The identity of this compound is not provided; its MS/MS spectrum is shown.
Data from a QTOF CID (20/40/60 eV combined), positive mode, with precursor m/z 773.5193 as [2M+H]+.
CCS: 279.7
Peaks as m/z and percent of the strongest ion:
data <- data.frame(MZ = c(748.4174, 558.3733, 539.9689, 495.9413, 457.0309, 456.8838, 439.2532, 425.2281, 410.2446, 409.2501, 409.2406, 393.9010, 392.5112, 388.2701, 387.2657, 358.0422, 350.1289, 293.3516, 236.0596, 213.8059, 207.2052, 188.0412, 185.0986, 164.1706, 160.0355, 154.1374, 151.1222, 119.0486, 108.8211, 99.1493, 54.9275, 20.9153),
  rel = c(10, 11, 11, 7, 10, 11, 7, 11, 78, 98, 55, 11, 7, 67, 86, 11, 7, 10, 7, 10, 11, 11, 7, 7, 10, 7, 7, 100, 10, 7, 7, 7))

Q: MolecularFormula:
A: C23H34N2O3
Q: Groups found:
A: amide, benzene ring, piperidine
Q: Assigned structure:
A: CCC(OC1CCCCC1)C(=O)NC1CCN(C(=O)c2ccc(C)cc2)CC1
